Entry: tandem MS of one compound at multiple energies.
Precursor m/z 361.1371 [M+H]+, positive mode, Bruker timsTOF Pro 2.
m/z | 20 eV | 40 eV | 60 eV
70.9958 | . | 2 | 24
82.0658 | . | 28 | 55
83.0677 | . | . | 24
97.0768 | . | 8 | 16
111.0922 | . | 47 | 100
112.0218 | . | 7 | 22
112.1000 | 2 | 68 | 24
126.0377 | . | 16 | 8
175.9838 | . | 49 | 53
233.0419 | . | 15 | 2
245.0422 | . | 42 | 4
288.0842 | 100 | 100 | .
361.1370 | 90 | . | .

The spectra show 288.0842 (C11H18N3O2S2+) as the strongest signal at low energy, with 111.0922 (C6H11N2+) taking its place at high energy.
1. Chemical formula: C14H24N4O3S2
2. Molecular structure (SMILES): CCNC(=O)CN1CCCN(S(=O)(=O)c2sc(C)nc2C)CC1
